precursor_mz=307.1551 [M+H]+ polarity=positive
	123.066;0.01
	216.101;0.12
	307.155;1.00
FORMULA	C18H18N4O
SMILES	c1(Cc2cnc(N)nc2N)ccc(OCc2ccccc2)cc1
INSTRUMENT	Orbitrap ID-X
COLLISION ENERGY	NCE 20
